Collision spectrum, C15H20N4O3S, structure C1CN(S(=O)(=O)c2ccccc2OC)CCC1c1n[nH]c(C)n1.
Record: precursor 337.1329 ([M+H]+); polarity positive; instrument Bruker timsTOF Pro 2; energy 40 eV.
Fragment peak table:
strong (>30%): 77.039 110.072 138.090 151.099 165.114
medium (5-30%): 79.055 82.066 84.056 97.064 121.064 123.044 123.080 124.087 136.087 137.084 150.103 171.012 229.076 337.134
weak (<5%): 95.051
